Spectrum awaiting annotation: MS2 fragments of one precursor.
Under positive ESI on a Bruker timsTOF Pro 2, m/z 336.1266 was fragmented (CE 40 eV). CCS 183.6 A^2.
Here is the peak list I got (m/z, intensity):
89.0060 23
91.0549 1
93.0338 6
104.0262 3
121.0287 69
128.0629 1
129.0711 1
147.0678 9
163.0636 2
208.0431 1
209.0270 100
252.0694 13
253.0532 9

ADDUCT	[M+H]+
NEUTRAL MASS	335.1191
PRECURSOR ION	C17H22NO4S+
FRAGMENTS	252.0694 C12H14NO3S+; 209.0270 C10H9O3S+; 147.0678 C9H9NO+; 121.0287 C7H5O2+; 89.0060 C3H5OS+
FORMULA	C17H21NO4S
RDBE	8
GROUPS	amide; benzene ring
SMILES	O=C(c1ccc(S(=O)(=O)C2CC2)cc1)N1CCOCC2(CC2)C1
